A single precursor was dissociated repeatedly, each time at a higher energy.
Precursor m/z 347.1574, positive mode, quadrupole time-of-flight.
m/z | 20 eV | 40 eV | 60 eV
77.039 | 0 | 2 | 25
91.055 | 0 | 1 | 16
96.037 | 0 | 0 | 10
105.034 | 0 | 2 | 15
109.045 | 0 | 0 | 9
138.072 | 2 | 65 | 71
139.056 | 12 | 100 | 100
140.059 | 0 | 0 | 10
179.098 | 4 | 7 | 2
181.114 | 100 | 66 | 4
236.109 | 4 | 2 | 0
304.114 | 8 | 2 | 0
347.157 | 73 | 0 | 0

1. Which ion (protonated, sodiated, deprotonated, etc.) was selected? [M+H]+
2. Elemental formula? C19H20F2N2O2
3. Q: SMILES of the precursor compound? COc1ccc(CC(=O)N2CCN(c3ccccc3F)CC2)cc1F
4. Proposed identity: 2-(3-fluoro-4-methoxyphenyl)-1-[4-(2-fluorophenyl)piperazin-1-yl]ethan-1-one
